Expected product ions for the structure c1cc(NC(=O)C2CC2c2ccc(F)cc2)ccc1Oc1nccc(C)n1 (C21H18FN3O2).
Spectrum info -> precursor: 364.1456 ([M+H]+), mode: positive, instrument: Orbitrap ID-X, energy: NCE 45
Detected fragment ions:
* 111.0551 14 = C5H7N2O+
* 115.0541 11 = C9H7+
* 135.0603 81 = C9H8F+
* 159.0915 39 = C10H11N2+
* 163.0553 100 = C10H8FO+
* 173.0509 33
* 200.0819 12 = C11H10N3O+
* 202.0975 51 = C11H12N3O+
